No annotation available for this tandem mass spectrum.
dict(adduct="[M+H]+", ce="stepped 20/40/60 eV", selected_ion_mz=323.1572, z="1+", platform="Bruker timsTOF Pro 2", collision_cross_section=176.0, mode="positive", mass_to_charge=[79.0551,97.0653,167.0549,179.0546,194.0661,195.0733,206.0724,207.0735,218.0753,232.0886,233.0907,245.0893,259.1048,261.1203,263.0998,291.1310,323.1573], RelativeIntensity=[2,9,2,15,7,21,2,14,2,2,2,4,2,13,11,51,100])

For [M+H]+ the neutral molecule weighs 323.1572 - 1.0073 = 322.1499.
Formula: C17H20F2N2O2, +2.0 ppm, RDBE 8 (one of 36 candidates at 10 ppm).
Assign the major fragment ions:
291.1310 C16H17F2N2O+, loss of methanol (CH4O)
263.0998 C14H13F2N2O+, loss of C3H8O
261.1203 C15H15F2N2+, loss of C2H6O2
207.0735 C11H9F2N2+, loss of C6H12O2
195.0733 C10H9F2N2+, loss of C7H12O2
179.0546 C10H7F2N+, loss of C7H14NO2
97.0653 C6H9O+, loss of C11H12F2N2O
Structural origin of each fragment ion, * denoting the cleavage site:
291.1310 *C1(CNc2cc(C)nc3c(F)c(F)ccc23)CCOCC1
207.0735 *CNc1cc(C)nc2c(F)c(F)ccc12
195.0733 *Nc1cc(C)nc2c(F)c(F)ccc12
179.0546 *c1cc(C)nc2c(F)c(F)ccc12
The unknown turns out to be 7,8-difluoro-N-[(4-methoxyoxan-4-yl)methyl]-2-methylquinolin-4-amine; its formula is C17H20F2N2O2 and its SMILES is COC1(CNc2cc(C)nc3c(F)c(F)ccc23)CCOCC1.
